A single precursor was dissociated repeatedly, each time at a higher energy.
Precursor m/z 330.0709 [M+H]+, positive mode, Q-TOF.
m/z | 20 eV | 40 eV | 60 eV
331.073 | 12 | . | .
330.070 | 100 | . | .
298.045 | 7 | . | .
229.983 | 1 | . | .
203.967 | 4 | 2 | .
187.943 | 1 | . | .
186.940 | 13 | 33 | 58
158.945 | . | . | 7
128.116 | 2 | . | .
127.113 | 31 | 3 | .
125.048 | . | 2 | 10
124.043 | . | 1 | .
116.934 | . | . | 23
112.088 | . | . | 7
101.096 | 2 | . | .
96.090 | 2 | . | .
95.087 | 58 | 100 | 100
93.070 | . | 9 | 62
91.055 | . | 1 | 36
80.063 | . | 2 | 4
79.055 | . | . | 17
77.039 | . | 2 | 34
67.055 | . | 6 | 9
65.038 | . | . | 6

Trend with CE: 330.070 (C14H21BrNO3+) dominant early, 95.087 (C7H11+) dominant late.
FRAGMENTS: 186.940 C6H4BrO2+; 127.113 C8H15O+; 116.934 C3H2Br+; 95.087 C7H11+; 93.070 C7H9+; 91.055 C7H7+; 79.055 C6H7+
FORMULA: C14H20BrNO3
SMILES: C1(C)(OC)CC(NC(=O)c2cc(Br)oc2C)C1(C)C
